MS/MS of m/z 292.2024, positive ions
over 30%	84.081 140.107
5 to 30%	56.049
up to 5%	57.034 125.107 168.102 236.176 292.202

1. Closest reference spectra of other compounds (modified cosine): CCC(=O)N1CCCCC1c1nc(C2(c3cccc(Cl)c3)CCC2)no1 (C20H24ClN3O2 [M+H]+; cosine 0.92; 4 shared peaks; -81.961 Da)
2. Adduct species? [M+H]+
3. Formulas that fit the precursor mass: C16H25N3O2 (+1.5 ppm), C13H26FN3O3 (-2.4 ppm), C11H26ClN7 (+4.5 ppm); 6 CHNOPSFCl formulas within 5 ppm
4. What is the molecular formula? C16H25N3O2
5. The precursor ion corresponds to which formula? C16H26N3O2+
6. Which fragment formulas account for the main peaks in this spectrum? 236.176 C13H22N3O+, 140.107 C8H14NO+, 84.081 C5H10N+, 56.049 C3H6N+
7. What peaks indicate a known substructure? 84.081 = tetrahydropyridinium (piperidine type)
8. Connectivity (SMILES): CCC(=O)N1CCCCC1c1nc(C2CCCCC2)no1
9. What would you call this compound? 1-[2-(3-cyclohexyl-1,2,4-oxadiazol-5-yl)piperidin-1-yl]propan-1-one
10. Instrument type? Orbitrap ID-X, MSn scans merged into one pseudo-MS2
11. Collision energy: stepped or merged NCE 20/30/40/60
